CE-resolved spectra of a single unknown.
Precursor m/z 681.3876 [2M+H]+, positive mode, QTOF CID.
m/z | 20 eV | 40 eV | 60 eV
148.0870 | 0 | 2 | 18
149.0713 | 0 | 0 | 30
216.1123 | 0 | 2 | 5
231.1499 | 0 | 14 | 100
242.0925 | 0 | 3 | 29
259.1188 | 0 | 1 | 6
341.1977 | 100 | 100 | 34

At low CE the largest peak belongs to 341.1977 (C19H25N4O2+); by high CE, 231.1499 (C14H19N2O+) is largest.
What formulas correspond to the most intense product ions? 341.1977 C19H25N4O2+; 242.0925 C13H12N3O2+; 231.1499 C14H19N2O+; 149.0713 C8H9N2O+; 148.0870 C8H10N3+. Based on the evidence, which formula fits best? C19H24N4O2. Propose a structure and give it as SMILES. O=C(NC1CCCCC1)c1ccc(NCc2noc(C3CC3)n2)cc1.
